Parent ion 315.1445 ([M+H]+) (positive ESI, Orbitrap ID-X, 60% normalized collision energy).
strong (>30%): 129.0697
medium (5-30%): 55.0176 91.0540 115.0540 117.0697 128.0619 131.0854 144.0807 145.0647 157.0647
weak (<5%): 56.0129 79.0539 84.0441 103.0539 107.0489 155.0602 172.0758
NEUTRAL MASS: 314.1379
PRECURSOR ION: C16H19N4O3+
FRAGMENTS: 157.0647 C11H9O+, 145.0647 C10H9O+, 129.0697 C10H9+, 128.0619 C10H8+, 91.0540 C7H7+
DIAGNOSTIC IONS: 91.0540 = benzyl/tropylium
FORMULA: C16H18N4O3
RDBE: 10
GROUPS: carboxylic acid; amide; benzene ring; pyrrolidine
SMILES: O=C(O)C1CN(C(=O)CCn2ccnn2)CC1c1ccccc1
